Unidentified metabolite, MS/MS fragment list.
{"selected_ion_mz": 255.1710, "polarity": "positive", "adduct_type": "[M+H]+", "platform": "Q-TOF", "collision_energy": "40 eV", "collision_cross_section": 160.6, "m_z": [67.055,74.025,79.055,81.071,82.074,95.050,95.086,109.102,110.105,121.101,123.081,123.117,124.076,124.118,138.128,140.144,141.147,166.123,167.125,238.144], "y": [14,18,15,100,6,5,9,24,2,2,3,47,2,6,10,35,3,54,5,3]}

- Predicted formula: C13H22N2O3
- Structural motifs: carboxylic acid, amide, primary amine, pyrrolidine
- Candidate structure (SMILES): OC(=O)C(N)CC(=O)N1CC2(CCCC2)CC1C
